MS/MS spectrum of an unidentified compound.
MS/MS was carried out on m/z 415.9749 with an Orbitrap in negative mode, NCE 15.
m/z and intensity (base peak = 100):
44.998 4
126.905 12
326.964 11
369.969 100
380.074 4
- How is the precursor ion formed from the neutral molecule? [M+HCOO]-
- Elemental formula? C9H11FIN3O4
- Molecular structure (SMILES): Nc1nc(=O)n(C2OC(CO)C(O)C2F)cc1I
- Best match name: Fiacitabine
